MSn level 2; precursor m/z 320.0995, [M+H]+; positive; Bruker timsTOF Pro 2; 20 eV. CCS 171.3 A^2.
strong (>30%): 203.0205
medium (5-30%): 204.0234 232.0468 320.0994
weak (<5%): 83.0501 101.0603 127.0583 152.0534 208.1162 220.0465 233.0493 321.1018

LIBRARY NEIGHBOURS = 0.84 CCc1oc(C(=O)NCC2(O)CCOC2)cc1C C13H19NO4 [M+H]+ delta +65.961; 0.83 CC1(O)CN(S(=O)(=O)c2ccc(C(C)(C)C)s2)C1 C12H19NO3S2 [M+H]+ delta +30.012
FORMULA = C13H21NO4S2
PRECURSOR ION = C13H22NO4S2+
SMILES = CC(C)(C)c1ccc(S(=O)(=O)NCC2(CO)COC2)s1
